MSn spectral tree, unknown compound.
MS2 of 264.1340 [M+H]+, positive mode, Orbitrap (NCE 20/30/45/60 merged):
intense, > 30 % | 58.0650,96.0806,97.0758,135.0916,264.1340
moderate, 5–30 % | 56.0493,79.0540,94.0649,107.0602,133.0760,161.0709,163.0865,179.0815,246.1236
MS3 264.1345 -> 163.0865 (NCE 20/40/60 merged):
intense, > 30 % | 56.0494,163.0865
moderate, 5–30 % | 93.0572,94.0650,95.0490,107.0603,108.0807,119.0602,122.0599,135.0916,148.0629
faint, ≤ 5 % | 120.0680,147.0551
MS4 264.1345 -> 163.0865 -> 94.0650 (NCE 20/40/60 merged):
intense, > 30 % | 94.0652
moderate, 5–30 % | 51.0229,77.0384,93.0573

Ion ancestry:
C13H18N3O3+ -(C4H7NO2)-> C9H11N2O+ -(C3H3NO)-> C6H8N+
formula: C13H17N3O3
smiles: Cc1c(C2C(C(=O)O)CC(=O)N2C2CC2)cnn1C
